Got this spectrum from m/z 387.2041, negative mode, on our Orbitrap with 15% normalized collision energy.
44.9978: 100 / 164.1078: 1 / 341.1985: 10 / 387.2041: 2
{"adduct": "[M+HCOO]-", "neutral_mass": "342.2056", "formula": "C19H26N4O2", "neutral_losses": "CH2O2 (formic acid from the adduct) to 341.1985", "smiles": "CCCCOc1ccc(NC(=O)NCc2cnn3c2CCCC3)cc1"}
